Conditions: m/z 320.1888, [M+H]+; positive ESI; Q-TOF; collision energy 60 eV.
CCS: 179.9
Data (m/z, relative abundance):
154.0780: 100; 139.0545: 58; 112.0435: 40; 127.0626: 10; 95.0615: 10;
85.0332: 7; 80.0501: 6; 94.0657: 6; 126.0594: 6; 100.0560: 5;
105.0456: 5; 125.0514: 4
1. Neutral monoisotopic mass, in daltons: 319.1808
2. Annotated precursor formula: C16H23FN5O+
3. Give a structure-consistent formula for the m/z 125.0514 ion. C6H6FN2+
4. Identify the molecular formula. C16H22FN5O
5. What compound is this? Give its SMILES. CCc1ncnc(N2CC(COC)C(c3cnn(C)c3)C2)c1F
